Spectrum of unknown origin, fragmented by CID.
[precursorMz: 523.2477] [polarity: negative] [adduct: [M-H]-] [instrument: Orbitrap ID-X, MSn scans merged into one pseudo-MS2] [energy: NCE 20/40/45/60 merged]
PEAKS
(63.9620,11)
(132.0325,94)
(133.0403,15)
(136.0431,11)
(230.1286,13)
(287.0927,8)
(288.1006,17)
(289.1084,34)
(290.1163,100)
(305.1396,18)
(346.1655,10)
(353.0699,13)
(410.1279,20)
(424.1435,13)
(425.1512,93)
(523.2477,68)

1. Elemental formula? C27H36N6O3S
2. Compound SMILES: Cc1cnc(Nc2ccc(OCCN3CCCC3)cc2)nc1Nc1cccc(S(=O)(=O)NC(C)(C)C)c1
3. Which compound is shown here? Fedratinib
